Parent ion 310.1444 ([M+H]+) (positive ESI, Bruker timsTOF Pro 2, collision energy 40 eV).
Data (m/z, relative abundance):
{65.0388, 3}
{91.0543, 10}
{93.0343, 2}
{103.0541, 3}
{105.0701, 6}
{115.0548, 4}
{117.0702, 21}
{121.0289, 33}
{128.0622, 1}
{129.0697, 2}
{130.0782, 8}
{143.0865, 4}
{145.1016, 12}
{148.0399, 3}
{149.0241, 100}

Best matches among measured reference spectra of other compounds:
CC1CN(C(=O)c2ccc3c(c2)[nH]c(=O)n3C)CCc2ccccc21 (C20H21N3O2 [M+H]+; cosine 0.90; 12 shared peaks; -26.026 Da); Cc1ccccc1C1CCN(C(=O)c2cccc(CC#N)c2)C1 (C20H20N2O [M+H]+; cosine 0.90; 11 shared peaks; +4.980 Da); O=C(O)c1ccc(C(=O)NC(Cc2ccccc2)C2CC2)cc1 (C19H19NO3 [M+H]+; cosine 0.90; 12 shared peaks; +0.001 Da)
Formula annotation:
C19H19NO3
What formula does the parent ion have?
C19H20NO3+
Identify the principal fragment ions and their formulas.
149.0241 C8H5O3+, 121.0289 C7H5O2+, 117.0702 C9H9+
Which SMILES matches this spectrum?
CCC1c2ccccc2CCN1C(=O)c1cccc(C(=O)O)c1
